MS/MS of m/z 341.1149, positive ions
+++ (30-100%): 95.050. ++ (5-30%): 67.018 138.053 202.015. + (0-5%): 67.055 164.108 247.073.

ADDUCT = [M+H]+
CANDIDATE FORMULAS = C13H19F3N2O3S (+2.3 ppm), C19H20N2S2 (+2.4 ppm), C10H18ClFN6O4 (+4.2 ppm), C8H17F5N6OS (-8.4 ppm); 86 CHNOPSFCl formulas within 10 ppm
FORMULA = C13H19F3N2O3S
SMILES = CN(C)S(=O)(=O)C1CN(C(=O)C=C2CCC2)CC1C(F)(F)F
INSTRUMENT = Bruker timsTOF Pro 2
COLLISION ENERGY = 40 eV
CCS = 170.9
